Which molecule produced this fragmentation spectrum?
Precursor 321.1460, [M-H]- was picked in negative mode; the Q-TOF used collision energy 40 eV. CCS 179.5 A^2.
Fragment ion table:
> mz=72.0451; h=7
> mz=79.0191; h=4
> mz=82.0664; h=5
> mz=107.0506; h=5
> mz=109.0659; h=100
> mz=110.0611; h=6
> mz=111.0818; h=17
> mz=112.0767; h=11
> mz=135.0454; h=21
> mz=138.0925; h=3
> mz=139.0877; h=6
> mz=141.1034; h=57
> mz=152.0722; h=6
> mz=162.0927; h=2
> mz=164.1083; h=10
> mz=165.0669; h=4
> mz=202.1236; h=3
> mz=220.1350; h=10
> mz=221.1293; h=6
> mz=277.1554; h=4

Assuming [M-H]-, what neutral mass results? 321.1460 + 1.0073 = 322.1533 Da.
With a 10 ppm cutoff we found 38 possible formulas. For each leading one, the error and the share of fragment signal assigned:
C16H22N2O5 +1.3 ppm, 100%
C10H23N6O4P +4.5 ppm, 100%
C9H19FN8O4 +6.0 ppm, 100%
C14H19FN6O2 -6.4 ppm, 99%
Result: C16H22N2O5 (+1.3 ppm, RDBE 7). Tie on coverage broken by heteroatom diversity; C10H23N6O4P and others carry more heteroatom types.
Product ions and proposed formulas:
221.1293 C12H17N2O2-, loss of C4H4O3
220.1350 C13H18NO2-, loss of C3H3NO3
164.1083 C10H14NO-, loss of C6H7NO4
141.1034 C7H13N2O-, loss of C9H8O4
135.0454 C8H7O2-, loss of C8H14N2O3
112.0767 C6H10NO-, loss of C10H11NO4
111.0818 C7H11O-, loss of C9H10N2O4
109.0659 C7H9O-, loss of C9H12N2O4
72.0451 C3H6NO-, loss of C13H15NO4
Pieces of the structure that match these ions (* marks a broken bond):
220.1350 *C1CCC(*)N(C(=O)c2cc(C)c(CC)o2)C1
141.1034 *C1CCC(C(=O)NC)CN1*
135.0454 *C(=O)c1cc(C)c(CC)o1
112.0767 *CCC(C*)C(=O)NC
All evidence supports C16H22N2O5 with the connectivity CCc1oc(C(=O)N2CC(C(=O)NC)CCC2C(=O)O)cc1C.
